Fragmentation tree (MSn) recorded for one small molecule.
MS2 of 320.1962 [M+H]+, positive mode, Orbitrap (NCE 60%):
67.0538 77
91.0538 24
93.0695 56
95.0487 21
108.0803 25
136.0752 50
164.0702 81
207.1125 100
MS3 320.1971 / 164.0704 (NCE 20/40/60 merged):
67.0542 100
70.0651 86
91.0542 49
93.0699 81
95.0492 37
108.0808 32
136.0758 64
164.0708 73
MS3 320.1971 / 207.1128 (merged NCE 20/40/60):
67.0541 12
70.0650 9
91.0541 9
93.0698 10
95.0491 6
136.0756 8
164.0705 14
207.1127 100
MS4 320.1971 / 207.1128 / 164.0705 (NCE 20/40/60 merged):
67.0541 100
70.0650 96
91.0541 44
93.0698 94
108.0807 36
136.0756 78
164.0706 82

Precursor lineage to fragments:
C17H26N3O3+, minus C8H16N2O gives C9H10NO2+
C17H26N3O3+, minus C6H11NO gives C11H15N2O2+, minus C2H5N gives C9H10NO2+
1. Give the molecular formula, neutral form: C17H25N3O3
2. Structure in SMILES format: CC(C)CC1C(=O)NCCN1C(=O)c1cc(C(C)C)[nH]c(=O)c1
